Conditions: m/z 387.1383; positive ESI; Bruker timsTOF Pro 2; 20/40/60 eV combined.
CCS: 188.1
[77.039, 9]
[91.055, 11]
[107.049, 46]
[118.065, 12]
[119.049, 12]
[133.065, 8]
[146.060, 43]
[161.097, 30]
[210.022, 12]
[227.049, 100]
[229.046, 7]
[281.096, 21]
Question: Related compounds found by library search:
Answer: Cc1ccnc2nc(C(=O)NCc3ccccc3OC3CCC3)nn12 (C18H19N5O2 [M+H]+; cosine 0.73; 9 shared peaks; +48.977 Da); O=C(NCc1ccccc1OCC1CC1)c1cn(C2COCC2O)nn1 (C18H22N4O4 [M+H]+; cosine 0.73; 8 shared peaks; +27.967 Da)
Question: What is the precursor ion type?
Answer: [M+H]+
Question: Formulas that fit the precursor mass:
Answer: C20H22N2O4S (+2.6 ppm), C13H23FN2O10 (-6.9 ppm), C18H22N6S2 (-9.6 ppm), C12H21F3N6O3S (-9.8 ppm), C8H19F5N8O2S (+9.9 ppm); 140 CHNOPSFCl formulas within 10 ppm
Question: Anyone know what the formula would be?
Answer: C20H22N2O4S
Question: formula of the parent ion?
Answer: C20H23N2O4S+
Question: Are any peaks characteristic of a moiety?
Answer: 91.055 = benzyl/tropylium, 77.039 = phenyl
Question: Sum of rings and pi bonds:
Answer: 11
Question: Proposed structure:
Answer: O=C1NCCc2ccc(S(=O)(=O)NCc3ccccc3OCC3CC3)cc21
